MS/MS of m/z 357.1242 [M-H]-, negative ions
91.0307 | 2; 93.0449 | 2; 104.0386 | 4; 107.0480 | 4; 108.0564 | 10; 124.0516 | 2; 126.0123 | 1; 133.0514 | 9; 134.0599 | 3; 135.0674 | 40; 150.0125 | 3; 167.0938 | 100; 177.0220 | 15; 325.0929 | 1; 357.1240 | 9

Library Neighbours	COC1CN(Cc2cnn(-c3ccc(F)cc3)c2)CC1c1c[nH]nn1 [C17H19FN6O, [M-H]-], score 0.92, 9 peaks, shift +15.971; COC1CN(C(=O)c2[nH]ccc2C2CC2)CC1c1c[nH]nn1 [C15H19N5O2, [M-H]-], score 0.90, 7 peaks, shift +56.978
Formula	C17H19ClN6O
Fragments	177.0220 C9H6ClN2-, 167.0938 C7H11N4O-, 135.0674 C6H7N4-
Smiles	COC1CN(Cc2cnn(-c3ccc(Cl)cc3)c2)CC1c1c[nH]nn1
Instrument	Bruker timsTOF Pro 2
Collision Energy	40 eV
Ccs	184.5
